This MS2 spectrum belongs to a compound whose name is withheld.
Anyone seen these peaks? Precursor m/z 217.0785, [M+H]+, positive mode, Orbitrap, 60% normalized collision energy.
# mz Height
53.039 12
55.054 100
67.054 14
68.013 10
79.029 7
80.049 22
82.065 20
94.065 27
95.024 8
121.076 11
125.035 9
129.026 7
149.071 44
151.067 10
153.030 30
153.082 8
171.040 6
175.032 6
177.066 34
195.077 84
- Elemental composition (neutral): C9H10F2N2O2
- Connectivity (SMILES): O=C(O)c1c(C(F)F)nc2n1CCCC2
